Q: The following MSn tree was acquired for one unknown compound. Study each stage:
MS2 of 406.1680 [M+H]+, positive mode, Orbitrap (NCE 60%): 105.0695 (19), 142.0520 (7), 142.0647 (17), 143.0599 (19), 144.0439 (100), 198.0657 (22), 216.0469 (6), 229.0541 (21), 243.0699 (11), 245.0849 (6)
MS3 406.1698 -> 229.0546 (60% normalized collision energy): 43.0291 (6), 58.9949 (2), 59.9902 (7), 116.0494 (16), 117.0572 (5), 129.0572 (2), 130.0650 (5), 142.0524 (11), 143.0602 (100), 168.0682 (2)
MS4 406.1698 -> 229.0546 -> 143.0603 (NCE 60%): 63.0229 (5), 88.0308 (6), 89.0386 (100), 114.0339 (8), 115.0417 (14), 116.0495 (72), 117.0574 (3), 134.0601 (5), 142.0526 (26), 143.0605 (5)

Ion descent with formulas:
C22H24N5OS+ -(C11H15NO)-> C11H9N4S+
1. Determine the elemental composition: C22H23N5OS
2. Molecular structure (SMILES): S(CC(=O)NCCc1ccccc1)c1nnc(-c2c[nH]c3ccccc23)n1CC
